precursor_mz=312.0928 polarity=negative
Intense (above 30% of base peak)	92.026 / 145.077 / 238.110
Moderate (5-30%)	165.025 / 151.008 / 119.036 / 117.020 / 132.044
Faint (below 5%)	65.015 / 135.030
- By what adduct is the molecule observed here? [M-H]-
- Suggest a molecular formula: C15H15N5OS
- MS2 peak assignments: 165.025 C6H5N4S-, 151.008 C5H3N4S-, 119.036 C5H3N4-, 117.020 C5HN4-, 92.026 C4H2N3-
- Any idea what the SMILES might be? Cc1ccc(NC(=O)CSc2ncc(C#N)c(N)n2)cc1C
- Putative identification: 2-[(4-amino-5-cyanopyrimidin-2-yl)sulfanyl]-N-(3,4-dimethylphenyl)acetamide
- MS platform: Bruker timsTOF Pro 2
- Energy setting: 40 eV
- Collision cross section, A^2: 174.1
